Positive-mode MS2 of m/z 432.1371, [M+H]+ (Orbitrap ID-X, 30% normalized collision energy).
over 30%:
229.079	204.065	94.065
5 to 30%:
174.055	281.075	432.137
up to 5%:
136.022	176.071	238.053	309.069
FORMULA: C24H21N3O3S
SMILES: COc1ccccc1NC(=O)CC1SC(=Nc2ccccc2)N(c2ccccc2)C1=O
